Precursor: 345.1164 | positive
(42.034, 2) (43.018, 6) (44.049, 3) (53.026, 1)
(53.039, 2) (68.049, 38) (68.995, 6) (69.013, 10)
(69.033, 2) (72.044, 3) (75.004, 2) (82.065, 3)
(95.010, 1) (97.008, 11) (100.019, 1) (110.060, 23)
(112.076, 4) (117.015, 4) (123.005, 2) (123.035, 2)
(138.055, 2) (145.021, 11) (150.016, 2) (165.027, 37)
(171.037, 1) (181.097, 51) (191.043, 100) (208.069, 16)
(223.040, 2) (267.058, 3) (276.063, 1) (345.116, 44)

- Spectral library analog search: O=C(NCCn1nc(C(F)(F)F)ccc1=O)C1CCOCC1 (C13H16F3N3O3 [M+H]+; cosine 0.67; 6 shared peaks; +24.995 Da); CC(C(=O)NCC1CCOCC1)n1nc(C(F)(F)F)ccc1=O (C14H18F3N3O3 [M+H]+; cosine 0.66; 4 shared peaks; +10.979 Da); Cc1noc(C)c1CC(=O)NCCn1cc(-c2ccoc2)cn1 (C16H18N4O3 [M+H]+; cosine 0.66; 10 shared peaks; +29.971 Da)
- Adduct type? [M+H]+
- Write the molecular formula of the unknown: C14H15F3N4O3
- Molecular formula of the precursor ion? C14H16F3N4O3+
- Resolved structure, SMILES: Cc1noc(C)c1CC(=O)NCCn1nc(C(F)(F)F)ccc1=O
- MS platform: Orbitrap ID-X, MSn scans merged into one pseudo-MS2
- Collision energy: stepped or merged NCE 20/30/40/60
